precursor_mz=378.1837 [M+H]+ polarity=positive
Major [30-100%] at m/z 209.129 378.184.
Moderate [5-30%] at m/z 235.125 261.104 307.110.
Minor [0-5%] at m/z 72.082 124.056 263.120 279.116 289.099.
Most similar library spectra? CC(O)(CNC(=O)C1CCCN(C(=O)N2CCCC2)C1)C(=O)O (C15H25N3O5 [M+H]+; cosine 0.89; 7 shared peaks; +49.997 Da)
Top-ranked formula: C19H24FN3O4
Identify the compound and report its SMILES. O=C(NC(C(=O)O)c1ccccc1F)C1CCCN(C(=O)N2CCCC2)C1
MS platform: Bruker timsTOF Pro 2
Energy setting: 20 eV
CCS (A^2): 191.2
